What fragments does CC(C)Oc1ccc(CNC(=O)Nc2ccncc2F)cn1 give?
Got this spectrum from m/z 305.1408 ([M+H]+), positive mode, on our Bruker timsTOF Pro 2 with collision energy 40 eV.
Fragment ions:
(151.0505,0.172);(139.0308,0.046);(133.0404,0.048);(125.0713,0.027);(113.0513,1.000);(108.0450,0.057)
